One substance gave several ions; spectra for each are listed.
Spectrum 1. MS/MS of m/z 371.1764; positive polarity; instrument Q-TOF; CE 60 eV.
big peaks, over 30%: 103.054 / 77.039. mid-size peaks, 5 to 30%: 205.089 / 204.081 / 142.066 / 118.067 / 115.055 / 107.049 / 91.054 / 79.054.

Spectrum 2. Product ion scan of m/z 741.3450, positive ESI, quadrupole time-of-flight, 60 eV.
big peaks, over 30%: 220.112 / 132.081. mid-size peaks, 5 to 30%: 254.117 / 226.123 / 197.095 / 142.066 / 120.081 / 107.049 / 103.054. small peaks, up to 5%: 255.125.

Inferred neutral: 370.1691 from 371.1764 as [M+H]+, 370.1689 from 741.3450 as [2M+H]+
formula	C24H22N2O2
fragments	from the [M+H]+ precursor, 204.081 C15H10N+, 142.066 C10H8N+, 115.055 C9H7+, 103.054 C8H7+, 77.039 C6H5+
smiles	O=C(COc1ccccc1)NCC(c1ccccc1)c1c[nH]c2ccccc12
